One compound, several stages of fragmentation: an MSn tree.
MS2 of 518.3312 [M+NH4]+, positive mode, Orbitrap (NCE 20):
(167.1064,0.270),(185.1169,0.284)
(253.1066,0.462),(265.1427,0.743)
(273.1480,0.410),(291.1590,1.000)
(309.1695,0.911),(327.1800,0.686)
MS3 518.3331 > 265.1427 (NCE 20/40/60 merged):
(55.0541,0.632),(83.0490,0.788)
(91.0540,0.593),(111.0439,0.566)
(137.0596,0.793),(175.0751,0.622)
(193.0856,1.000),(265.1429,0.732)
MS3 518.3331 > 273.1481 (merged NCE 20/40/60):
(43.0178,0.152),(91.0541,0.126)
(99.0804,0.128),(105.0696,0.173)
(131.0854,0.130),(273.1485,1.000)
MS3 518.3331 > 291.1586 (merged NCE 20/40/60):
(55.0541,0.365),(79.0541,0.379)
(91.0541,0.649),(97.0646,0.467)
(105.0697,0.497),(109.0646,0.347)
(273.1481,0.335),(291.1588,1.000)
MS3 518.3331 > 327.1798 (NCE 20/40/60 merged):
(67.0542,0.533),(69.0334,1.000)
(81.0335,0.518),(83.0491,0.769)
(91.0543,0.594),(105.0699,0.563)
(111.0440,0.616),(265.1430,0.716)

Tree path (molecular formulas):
C26H48NO9+ -(C11H27NO5)-> C15H21O4+
C26H48NO9+ -(C9H27NO6)-> C17H21O3+
C26H48NO9+ -(C9H25NO5)-> C17H23O4+
C26H48NO9+ -(C9H21NO3)-> C17H27O6+
Suggest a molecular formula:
C26H44O9
Compound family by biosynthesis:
Polyketides > Linear polyketides > Open-chain polyketides
Enter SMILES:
CC(=CC(=O)OCCCCCCCCC(=O)O)CC1OCC(CC2OC2C(C)C(C)O)C(O)C1O
State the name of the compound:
Mupirocin
